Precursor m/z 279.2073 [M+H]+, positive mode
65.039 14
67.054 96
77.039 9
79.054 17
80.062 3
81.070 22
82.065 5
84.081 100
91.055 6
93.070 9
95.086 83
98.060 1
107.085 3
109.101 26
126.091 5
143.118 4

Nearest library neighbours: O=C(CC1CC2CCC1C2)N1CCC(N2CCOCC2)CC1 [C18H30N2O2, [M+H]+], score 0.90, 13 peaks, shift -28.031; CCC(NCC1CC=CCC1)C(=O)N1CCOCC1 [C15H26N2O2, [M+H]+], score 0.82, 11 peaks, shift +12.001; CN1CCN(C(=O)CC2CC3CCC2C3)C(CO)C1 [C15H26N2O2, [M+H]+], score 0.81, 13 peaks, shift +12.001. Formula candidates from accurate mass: C9H26N8S (-0.3 ppm), C13H27FN2O3 (-2.0 ppm), C16H26N2O2 (+2.1 ppm), C15H31ClO2 (-4.4 ppm), C9H23FN8O (+7.7 ppm); 8 CHNOPSFCl formulas within 10 ppm. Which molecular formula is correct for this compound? C16H26N2O2. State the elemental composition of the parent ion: C16H27N2O2+. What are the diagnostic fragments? 84.081 = tetrahydropyridinium (piperidine type). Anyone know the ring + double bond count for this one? 5. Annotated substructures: amide, piperidine. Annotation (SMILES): CC(=O)NC1CCN(C(=O)CC2CC3CCC2C3)CC1. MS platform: Bruker timsTOF Pro 2. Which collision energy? 60 eV. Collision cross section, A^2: 169.7.
